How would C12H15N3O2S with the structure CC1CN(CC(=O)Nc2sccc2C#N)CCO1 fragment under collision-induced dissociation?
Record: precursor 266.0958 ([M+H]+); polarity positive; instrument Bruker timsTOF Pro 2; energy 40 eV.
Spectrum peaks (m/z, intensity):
70.065:14
71.073:2
84.081:14
85.052:4
86.097:6
96.081:11
99.068:5
112.076:3
114.092:100
137.017:7
Ion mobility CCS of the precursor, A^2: 158.9
